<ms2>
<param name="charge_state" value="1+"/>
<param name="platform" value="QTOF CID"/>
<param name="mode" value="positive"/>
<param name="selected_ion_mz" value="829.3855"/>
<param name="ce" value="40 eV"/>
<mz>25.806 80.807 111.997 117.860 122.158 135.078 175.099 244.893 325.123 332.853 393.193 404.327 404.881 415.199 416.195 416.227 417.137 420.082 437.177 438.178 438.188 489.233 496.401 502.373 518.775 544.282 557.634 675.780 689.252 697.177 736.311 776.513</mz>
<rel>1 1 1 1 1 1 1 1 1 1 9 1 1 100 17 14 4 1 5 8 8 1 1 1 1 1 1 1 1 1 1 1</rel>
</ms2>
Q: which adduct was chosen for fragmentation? [2M+H]+. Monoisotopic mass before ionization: 414.1903. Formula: C21H26N4O5. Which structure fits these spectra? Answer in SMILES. O=C(Nc1ccn(CC(=O)N2CCOCC2)n1)c1cccc(OCC2CCCO2)c1. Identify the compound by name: N-{1-[2-(morpholin-4-yl)-2-oxoethyl]-1H-pyrazol-3-yl}-3-[(oxolan-2-yl)methoxy]benzamide.
